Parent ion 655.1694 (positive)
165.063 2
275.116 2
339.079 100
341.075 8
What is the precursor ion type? [2M+Na]+
Provide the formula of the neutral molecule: C13H17FN2O4S
How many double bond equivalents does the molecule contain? 6
Best-matching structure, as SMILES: COC1CC(C(N)=O)N(S(=O)(=O)Cc2ccc(F)cc2)C1
Which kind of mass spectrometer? Bruker timsTOF Pro 2
Energy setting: 40 eV
Collision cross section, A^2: 237.5
